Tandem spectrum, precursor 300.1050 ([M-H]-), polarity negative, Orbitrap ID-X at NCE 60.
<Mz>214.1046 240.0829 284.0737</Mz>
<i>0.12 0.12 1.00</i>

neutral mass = 301.1114
candidate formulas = C11H22Cl2FN3O (-0.4 ppm), C17H16FNO3 (+2.8 ppm), C8H21FN5O2PS (-4.9 ppm); 21 CHNOPSFCl formulas within 5 ppm
formula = C17H16FNO3
precursor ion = C17H15FNO3-
smiles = CC1(C)CC(=O)c2c(O)cc(=O)n(-c3ccc(F)cc3)c2C1
